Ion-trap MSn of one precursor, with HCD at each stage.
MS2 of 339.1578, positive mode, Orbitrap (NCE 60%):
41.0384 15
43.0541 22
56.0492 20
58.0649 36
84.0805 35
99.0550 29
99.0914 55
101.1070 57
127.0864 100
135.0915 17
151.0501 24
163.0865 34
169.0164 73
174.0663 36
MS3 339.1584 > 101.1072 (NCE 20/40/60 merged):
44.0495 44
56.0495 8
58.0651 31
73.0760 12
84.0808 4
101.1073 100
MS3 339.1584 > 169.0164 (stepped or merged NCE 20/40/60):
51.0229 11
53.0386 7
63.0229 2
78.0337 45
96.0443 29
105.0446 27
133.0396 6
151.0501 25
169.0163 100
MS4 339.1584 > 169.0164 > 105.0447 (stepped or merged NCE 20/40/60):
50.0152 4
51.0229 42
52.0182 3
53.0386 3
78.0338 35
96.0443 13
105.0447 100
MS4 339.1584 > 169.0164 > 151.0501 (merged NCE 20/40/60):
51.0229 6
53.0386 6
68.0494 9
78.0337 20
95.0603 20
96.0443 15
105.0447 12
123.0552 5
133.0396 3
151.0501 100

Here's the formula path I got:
C16H24ClN4O2+ -(C11H11ClN2O2)-> C5H13N2+
C16H24ClN4O2+ -(C9H18N2O)-> C7H6ClN2O+ -(CHClO)-> C6H5N2+
Adduct: [M+H]+
Formula: C16H23ClN4O2
Smiles: Cc1c(Cl)cncc1NC(=O)N1CCCN(C(=O)C(C)C)CC1
